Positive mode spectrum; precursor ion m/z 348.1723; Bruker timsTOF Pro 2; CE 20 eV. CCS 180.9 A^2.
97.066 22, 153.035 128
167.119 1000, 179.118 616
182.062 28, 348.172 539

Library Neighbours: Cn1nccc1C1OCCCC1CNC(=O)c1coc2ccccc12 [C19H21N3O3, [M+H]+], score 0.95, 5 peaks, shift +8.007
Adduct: [M+H]+
Candidate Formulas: C18H22FN3O3 (+1.5 ppm), C21H21N3O2 (+4.7 ppm), C18H25N3O2S (-5.0 ppm), C13H28F2NO5P (-6.6 ppm), C16H21F4N3O (+8.5 ppm); 51 CHNOPSFCl formulas within 10 ppm
Formula: C18H22FN3O3
Precursor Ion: C18H23FN3O3+
Smiles: COc1cccc(C(=O)NCC2CCCOC2c2ccnn2C)c1F
